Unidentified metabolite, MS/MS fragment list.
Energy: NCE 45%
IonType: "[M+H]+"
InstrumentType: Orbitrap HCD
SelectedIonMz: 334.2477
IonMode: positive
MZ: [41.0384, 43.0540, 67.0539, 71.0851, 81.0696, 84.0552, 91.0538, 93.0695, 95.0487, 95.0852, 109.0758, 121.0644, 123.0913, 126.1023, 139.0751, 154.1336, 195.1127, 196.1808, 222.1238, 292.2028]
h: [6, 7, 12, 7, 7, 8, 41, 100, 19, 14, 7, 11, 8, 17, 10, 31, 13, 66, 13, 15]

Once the [M+H]+ adduct is accounted for, M = 334.2477 - 1.0073 = 333.2404 Da.
Formula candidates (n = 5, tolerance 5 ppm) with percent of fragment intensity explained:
C12H28FN9O +1.0 ppm, 75%
C19H31N3O2 -3.6 ppm, 100%
C15H27N9 +4.4 ppm, 80%
m/z 95.0487 cannot arise from C15H27N9, but from C19H31N3O2 it is readily C6H7O+.
C19H31N3O2 explains the most fragment signal, so it is taken as the formula (-3.6 ppm, 6 rings plus double bonds).
Which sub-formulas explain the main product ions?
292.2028 C16H26N3O2+, loss of propene (C3H6)
196.1808 C11H22N3+, loss of C8H10O2
154.1336 C8H16N3+, loss of C11H16O2
126.1023 C6H12N3+, loss of C13H20O2
95.0487 C6H7O+, loss of C13H25N3O
93.0695 C7H9+, loss of C12H23N3O2
91.0538 C7H7+, loss of C12H25N3O2
Portions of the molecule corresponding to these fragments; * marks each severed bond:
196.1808 *Nc1cnn(CCC(C)C)c1C(C)C
126.1023 *Nc1cnn(*)c1C(C)C
These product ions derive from CC(C)CCn1ncc(NC(=O)C2CC23CCOCC3)c1C(C)C, molecular formula C19H31N3O2.
Similar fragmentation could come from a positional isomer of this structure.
